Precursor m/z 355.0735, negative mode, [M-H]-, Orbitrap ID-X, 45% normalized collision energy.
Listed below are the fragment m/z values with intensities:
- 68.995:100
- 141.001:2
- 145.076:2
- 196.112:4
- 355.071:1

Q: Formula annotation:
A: C16H15F3N2O2S
Q: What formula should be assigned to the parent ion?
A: C16H14F3N2O2S-
Q: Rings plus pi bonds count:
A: 9
Q: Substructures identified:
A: aniline nitrogen; sulfonamide; benzene ring; trifluoromethyl
Q: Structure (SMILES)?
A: CCc1ccccc1NC(=NS(=O)(=O)c1ccccc1)C(F)(F)F
